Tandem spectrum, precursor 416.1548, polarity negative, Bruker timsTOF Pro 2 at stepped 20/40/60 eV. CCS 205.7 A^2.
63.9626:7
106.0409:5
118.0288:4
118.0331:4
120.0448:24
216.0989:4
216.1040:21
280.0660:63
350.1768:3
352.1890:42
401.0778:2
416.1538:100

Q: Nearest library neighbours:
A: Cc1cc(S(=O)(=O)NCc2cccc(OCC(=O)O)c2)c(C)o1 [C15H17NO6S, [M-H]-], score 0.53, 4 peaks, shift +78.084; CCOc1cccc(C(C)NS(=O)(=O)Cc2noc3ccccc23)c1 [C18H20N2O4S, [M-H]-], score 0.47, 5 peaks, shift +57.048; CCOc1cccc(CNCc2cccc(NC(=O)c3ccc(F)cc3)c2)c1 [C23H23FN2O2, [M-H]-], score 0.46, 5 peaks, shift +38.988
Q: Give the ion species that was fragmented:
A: [M-H]-
Q: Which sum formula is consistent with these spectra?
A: C22H27NO5S
Q: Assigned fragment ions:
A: 352.1890 C22H26NO3-, 280.0660 C13H14NO4S-, 216.1040 C13H14NO2-
Q: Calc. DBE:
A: 10
Q: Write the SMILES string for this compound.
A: COc1ccc(CC(NC(=O)CC2CCS(=O)(=O)C2)c2ccc(OC)cc2)cc1
